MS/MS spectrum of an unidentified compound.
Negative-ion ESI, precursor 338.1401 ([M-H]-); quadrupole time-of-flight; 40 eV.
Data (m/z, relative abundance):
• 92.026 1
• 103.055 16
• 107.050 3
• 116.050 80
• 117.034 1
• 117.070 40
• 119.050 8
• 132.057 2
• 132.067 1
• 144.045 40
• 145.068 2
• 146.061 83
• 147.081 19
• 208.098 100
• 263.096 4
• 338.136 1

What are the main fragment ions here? 208.098 C11H14NO3-; 147.081 C10H11O-; 146.061 C9H8NO-; 144.045 C9H6NO-; 119.050 C8H7O-; 117.070 C9H9-; 116.050 C8H6N-; 103.055 C8H7-
Which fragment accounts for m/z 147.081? C10H11O-
What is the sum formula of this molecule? C20H21NO4
Structural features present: carboxylic acid, amide, methoxy, benzene ring
SMILES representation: COc1cccc(C(C)(CC(=O)O)NC(=O)C2Cc3ccccc32)c1
